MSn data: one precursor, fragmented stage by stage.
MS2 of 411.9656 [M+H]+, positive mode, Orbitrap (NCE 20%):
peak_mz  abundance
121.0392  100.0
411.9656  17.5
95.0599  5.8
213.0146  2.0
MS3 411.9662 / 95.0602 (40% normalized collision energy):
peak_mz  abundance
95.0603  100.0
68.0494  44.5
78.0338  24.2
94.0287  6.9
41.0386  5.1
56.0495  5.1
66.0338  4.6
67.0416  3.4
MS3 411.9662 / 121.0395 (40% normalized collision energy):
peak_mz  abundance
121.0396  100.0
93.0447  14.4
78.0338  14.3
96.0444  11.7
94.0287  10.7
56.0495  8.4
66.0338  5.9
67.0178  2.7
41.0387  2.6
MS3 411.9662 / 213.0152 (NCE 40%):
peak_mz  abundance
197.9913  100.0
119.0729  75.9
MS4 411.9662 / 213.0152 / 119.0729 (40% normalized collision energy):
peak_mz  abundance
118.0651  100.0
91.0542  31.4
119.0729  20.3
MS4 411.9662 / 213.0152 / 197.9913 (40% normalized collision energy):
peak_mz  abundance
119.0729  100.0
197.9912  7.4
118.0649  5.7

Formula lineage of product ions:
C15H16Br2N3O+, minus C10H9Br2NO gives C5H7N2+
C15H16Br2N3O+, minus C9H11Br2N gives C6H5N2O+
C15H16Br2N3O+, minus C6H4BrN2O gives C9H12BrN+, minus CH3 gives C8H9BrN+
1. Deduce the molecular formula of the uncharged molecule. C15H15Br2N3O
2. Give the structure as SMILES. CC(C)c1cc(Br)c(NC(=O)Nc2cccnc2)c(Br)c1
